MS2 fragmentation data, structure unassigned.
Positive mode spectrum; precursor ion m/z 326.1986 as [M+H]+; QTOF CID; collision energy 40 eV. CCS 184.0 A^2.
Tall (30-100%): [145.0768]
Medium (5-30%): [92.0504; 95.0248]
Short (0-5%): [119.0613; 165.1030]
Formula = C18H23N5O
Smiles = CCC(CC)n1nccc1C(=O)NC(C)c1nc2ccccc2[nH]1
